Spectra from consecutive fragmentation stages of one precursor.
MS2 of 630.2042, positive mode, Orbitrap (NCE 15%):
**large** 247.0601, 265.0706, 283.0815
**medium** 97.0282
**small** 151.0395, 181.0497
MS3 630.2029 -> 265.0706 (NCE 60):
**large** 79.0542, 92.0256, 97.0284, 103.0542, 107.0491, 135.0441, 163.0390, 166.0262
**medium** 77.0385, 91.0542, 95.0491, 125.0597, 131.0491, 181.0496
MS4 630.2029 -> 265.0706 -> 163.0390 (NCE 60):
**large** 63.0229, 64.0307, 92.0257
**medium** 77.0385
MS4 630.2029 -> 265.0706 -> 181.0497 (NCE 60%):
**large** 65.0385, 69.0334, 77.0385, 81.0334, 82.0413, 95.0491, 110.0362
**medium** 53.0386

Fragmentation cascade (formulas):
C27H36NO16+ -(C14H23NO10)-> C13H13O6+ -(C4H6O3)-> C9H7O3+
C27H36NO16+ -(C14H23NO10)-> C13H13O6+ -(C4H4O2)-> C9H9O4+
1. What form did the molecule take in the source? [M+NH4]+
2. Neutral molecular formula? C27H32O16
3. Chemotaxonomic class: Tannins / Hydrolyzable tannins
4. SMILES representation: COc1cc(C(=O)OCC2(O)COC(OC3C(Oc4ccc(C(=O)O)cc4OC)OC(CO)C(O)C3O)C2O)ccc1O
